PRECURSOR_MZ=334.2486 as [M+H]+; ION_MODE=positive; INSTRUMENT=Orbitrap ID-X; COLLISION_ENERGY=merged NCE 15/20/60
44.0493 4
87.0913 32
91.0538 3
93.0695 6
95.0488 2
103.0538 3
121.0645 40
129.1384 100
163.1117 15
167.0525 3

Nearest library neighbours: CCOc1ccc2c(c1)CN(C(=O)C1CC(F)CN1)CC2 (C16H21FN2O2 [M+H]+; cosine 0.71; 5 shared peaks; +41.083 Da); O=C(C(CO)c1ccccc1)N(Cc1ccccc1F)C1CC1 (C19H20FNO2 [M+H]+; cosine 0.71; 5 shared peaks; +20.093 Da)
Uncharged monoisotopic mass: 333.2416
Deduce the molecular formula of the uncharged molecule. C19H31N3O2
Identify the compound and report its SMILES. CC(C)Oc1ccc(C(C)NC(=O)N2CCN(C(C)C)CC2)cc1
